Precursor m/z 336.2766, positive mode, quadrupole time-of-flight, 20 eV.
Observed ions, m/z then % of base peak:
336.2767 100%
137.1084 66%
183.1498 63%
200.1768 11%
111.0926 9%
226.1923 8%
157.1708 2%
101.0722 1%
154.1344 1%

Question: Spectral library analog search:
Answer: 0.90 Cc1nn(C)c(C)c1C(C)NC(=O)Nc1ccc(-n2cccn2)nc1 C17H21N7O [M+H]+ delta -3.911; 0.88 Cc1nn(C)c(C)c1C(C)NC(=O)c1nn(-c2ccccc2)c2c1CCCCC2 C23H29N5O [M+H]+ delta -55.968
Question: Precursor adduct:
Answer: [M+H]+
Question: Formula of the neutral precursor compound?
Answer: C18H33N5O
Question: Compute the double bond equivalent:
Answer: 5
Question: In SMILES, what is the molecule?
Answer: CC1CCN(CCCNC(=O)NC(C)c2c(C)nn(C)c2C)CC1
